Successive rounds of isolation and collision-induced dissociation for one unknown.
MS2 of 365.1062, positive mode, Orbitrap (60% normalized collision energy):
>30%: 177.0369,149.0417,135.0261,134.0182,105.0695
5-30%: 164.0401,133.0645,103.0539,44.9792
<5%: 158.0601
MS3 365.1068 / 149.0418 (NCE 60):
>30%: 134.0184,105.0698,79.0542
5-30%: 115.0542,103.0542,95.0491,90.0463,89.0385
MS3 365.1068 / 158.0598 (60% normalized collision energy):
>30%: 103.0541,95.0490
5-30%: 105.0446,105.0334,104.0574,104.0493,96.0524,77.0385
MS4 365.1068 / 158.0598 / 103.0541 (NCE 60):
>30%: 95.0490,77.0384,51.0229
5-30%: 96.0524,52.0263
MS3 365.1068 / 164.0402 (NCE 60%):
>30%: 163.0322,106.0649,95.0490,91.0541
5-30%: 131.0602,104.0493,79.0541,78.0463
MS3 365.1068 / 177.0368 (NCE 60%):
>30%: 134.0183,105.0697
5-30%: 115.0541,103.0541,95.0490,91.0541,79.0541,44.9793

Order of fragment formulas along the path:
C19H17N4O2S+, minus C10H8N4O2 gives C9H9S+
C19H17N4O2S+, minus C9H8N4O gives C10H9OS+
adduct	[M+H]+
formula	C19H16N4O2S
smiles	Cc1ccc(-n2nnnc2SCc2cc(=O)oc3cc(C)ccc23)cc1
